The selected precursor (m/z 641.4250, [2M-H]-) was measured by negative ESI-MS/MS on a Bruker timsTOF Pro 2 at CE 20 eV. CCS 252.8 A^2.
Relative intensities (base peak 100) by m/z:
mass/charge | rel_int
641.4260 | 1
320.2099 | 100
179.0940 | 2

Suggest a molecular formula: C16H27N5O2. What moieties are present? urea, pyrrolidine. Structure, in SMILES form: N1(C(=O)NCc2n[nH]c(C(C)(C)C)n2)CCC2(CCOCC2)C1. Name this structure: N-[(5-tert-butyl-1H-1,2,4-triazol-3-yl)methyl]-8-oxa-2-azaspiro[4.5]decane-2-carboxamide.
